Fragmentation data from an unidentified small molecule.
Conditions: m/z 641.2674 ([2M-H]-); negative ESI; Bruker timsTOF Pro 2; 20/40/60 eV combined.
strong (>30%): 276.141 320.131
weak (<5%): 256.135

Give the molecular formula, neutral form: C17H20FNO4
Which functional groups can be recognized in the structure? carboxylic acid; amide; benzene ring; aryl fluoride
Proposed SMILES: C1OCCCC1(C)C(=O)N1CCc2cc(F)c(C(=O)O)cc2C1
